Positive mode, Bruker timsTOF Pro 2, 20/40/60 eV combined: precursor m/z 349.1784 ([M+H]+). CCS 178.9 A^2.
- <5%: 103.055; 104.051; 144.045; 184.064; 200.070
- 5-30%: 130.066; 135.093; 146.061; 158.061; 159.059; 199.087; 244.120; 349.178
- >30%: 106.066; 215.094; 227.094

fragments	244.120 C12H14N5O+; 227.094 C12H11N4O+; 215.094 C11H11N4O+; 135.093 C8H11N2+; 106.066 C7H8N+
formula	C19H20N6O
rdbe	13
smiles	Cc1ccc2c(c1)c(=O)n(C)c1nnc(CNC(C)c3cccnc3)n21
